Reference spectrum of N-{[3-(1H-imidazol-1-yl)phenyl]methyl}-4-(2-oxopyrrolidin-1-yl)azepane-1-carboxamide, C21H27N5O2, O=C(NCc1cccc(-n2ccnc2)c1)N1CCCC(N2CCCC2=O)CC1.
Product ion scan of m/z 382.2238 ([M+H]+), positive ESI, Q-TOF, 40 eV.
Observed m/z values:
(81.0702 41)(C6H9+) (86.0602 70)(C4H8NO+) (96.0446 227)(C5H6NO+) (98.0967 88)(C6H12N+) (124.0766 76)(C7H10NO+) (138.0920 103)(C8H12NO+) (157.0766 32)(C10H9N2+) (164.0717 25)(C9H10NO2+) (166.1231 48)(C10H16NO+) (181.0980 265)(C9H13N2O2+) (183.1497 87)(C10H19N2O+) (200.0830 294)(C11H10N3O+) (209.1291 999)(C11H17N2O2+) (382.2219 53)(C21H28N5O2+)
CCS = 188.5
